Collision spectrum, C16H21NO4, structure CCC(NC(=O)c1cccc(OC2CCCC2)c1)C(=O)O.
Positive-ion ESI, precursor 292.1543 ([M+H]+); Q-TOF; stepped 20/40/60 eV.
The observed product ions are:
strong (>30%): 189.092 121.030
medium (5-30%): 93.035
CCS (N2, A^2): 175.9
